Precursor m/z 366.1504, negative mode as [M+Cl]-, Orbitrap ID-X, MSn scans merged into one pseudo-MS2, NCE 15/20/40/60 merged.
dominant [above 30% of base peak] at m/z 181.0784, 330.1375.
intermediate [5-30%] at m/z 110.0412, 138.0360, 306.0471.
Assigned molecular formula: C17H22FN5O
Which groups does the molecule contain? aniline nitrogen; urea; benzene ring; pyrimidine; aryl fluoride
Can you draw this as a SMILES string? Cc1nccc(CNC(=O)NC(C)c2cc(F)ccc2N(C)C)n1
